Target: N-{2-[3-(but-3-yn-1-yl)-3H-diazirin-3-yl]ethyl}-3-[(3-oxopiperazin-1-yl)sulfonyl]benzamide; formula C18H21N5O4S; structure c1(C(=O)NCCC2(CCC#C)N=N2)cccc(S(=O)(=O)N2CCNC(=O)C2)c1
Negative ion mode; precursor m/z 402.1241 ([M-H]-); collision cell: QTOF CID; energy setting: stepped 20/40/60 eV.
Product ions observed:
[77.0397,3%] <C6H5-> | [102.0345,7%] <C7H4N-> | [107.0608,2%] <C6H7N2-> | [120.0460,26%] <C7H6NO-> | [132.0453,4%] <C8H6NO-> | [141.0014,14%] <C6H5O2S-> | [163.0187,8%] | [184.0073,41%] <C7H6NO3S-> | [212.1079,12%] <C14H14NO-> | [228.1020,2%] |
[240.1139,9%] | [276.0705,100%] <C14H14NO3S-> | [282.0565,4%] <C11H12N3O4S-> | [304.0765,15%] <C14H14N3O3S-> | [374.1204,2%] <C18H20N3O4S-> | [402.1260,4%] <C18H20N5O4S->
CCS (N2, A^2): 185.8
